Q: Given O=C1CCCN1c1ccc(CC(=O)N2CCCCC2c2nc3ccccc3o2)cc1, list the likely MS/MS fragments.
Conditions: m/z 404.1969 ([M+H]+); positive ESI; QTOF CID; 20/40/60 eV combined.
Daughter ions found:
mz <- c(404.197, 295.145, 285.161, 203.119, 202.087, 186.092, 174.092, 131.086, 120.045, 106.066, 84.082)
intensity <- c(100, 3, 7, 80, 20, 2, 70, 4, 31, 9, 94)
assignment <- c("C24H26N3O3+", NA, "C17H21N2O2+", "C12H15N2O+", "C12H12NO2+", "C12H12NO+", "C11H12NO+", "C10H11+", "C7H6NO+", "C7H8N+", "C5H10N+")
